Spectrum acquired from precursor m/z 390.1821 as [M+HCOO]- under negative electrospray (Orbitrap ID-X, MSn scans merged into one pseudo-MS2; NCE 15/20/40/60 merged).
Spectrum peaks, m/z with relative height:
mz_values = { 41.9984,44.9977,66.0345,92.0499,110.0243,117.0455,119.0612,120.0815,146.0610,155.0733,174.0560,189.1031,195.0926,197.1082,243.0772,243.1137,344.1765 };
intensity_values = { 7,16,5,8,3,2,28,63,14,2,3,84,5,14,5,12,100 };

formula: C22H23N3O
groups: urea, benzene ring
smiles: Cc1ccc(NC(=O)N2CCn3cccc3C2c2ccccc2)cc1C
